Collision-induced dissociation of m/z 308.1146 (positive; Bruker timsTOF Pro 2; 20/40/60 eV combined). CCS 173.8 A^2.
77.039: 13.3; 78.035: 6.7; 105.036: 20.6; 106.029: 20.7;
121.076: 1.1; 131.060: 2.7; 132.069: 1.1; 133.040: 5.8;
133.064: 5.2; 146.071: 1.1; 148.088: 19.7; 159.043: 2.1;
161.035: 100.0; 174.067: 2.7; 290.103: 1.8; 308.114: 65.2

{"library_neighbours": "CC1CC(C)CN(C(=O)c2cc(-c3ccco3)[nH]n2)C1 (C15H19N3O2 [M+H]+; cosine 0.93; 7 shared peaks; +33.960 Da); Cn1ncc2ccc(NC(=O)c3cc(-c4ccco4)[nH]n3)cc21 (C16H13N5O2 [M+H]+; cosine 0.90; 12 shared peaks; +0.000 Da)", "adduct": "[M+H]+", "formula": "C16H13N5O2", "smiles": "Cn1ncc2c(NC(=O)c3cc(-c4ccco4)[nH]n3)cccc21"}
